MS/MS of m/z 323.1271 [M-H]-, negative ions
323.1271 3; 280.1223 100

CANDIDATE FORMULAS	C15H21ClN4O2 (-2.9 ppm), C11H22FN4O4P (-5.8 ppm), C9H21FN8S2 (+9.0 ppm); 52 CHNOPSFCl formulas within 10 ppm
FORMULA	C15H21ClN4O2
FRAGMENTS	280.1223 C14H19ClN3O-
SMILES	c1c(Cl)ccc(NC(=O)CN2CCCN(C(N)=O)CC2)c1C
INSTRUMENT	Bruker timsTOF Pro 2
COLLISION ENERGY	20 eV
CCS	178.8
